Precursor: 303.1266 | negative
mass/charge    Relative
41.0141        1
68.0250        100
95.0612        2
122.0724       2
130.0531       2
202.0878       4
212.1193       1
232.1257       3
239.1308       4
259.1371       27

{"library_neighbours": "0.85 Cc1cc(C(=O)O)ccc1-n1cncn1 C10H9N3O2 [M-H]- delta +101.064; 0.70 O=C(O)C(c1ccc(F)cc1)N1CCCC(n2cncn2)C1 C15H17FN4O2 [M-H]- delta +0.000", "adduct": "[M-H]-", "neutral_mass": "304.1336", "candidate_formulas": "C15H17FN4O2 (+1.1 ppm), C17H21ClN2O (-1.2 ppm), C11H22F2O7 (+1.7 ppm); 16 CHNOPSFCl formulas within 5 ppm", "formula": "C15H17FN4O2", "groups": "carboxylic acid, tertiary amine, benzene ring, piperidine, aryl fluoride", "smiles": "O=C(O)C(c1ccccc1F)N1CCCC(n2cncn2)C1", "instrument": "Orbitrap ID-X", "collision_energy": "merged NCE 15/20/60"}
